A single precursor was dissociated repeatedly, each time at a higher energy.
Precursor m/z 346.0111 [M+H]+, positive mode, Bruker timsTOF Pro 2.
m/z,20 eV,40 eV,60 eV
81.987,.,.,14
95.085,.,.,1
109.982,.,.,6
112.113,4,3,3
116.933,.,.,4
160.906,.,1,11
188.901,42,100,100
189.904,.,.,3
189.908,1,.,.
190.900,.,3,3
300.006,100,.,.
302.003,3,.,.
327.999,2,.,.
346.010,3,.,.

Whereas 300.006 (C12H15BrNOS+) is the most intense fragment under gentle conditions, 188.901 (C5H2BrOS+) prevails under harsh ones.
Q: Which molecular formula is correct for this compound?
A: C13H16BrNO3S
Q: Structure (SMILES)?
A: CC1CCC(NC(=O)c2sccc2Br)(C(=O)O)CC1
Q: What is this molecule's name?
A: 1-(3-bromothiophene-2-amido)-4-methylcyclohexane-1-carboxylic acid
